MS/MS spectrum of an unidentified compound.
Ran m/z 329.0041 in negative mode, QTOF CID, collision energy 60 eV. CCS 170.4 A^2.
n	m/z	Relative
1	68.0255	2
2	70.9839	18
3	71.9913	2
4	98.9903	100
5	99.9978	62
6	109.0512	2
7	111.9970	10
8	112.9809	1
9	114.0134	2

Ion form [M-H]-; neutral M computed as 329.0041 + 1.0073 = 330.0114.
We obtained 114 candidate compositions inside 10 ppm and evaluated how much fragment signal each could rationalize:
C9H15ClN2O5S2 +0.9 ppm, 100%
C8H15N2O6PS2 +1.4 ppm, 100%
C12H12Cl2N4OS +1.5 ppm, 100%
C11H6N8OS2 +2.4 ppm, 100%
NOTE: C12H12Cl2N4OS and C11H6N8OS2 tie on coverage -> reporting C12H12Cl2N4OS (+1.5 ppm, RDBE 8)
Diagnostic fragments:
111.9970 C3H2N3S-, loss of C9H9Cl2NO
99.9978 C2H2N3S-, loss of C10H9Cl2NO
98.9903 C4H3OS-, loss of C8H8Cl2N4
70.9839 C2HNS-, loss of C10H10Cl2N3O
The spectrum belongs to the C12H12Cl2N4OS compound CC(NC(=O)CSc1nnc[nH]1)c1ccc(Cl)cc1Cl.
Record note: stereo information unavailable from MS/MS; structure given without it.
